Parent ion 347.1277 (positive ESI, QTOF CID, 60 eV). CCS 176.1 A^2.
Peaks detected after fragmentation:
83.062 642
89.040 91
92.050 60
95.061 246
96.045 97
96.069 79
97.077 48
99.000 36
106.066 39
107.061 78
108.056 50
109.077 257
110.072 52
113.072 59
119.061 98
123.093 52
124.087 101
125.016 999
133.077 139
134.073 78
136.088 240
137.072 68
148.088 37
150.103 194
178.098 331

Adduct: [M+H]+
Formula: C17H19ClN4O2
Smiles: C(=O)(Cc1cccc(Cl)c1)NC1CCC(=O)NC1c1cncn1C
Name: 2-(3-chlorophenyl)-N-[(2R,3R)-2-(1-methyl-1H-imidazol-5-yl)-6-oxopiperidin-3-yl]acetamide
